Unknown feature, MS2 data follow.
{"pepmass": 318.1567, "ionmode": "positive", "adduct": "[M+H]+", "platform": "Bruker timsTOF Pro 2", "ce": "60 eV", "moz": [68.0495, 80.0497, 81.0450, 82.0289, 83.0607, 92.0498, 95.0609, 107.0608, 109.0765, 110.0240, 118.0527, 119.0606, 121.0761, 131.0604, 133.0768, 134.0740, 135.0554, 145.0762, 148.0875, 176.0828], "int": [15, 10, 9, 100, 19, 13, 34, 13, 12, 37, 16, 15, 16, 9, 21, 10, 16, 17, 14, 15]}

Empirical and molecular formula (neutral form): C15H19N5O3. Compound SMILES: N(C(=O)c1cc(C)no1)C1CCC(=O)N(C)C1c1ccnn1C. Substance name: 3-methyl-N-[(2R,3R)-1-methyl-2-(1-methyl-1H-pyrazol-5-yl)-6-oxopiperidin-3-yl]-1,2-oxazole-5-carboxamide.
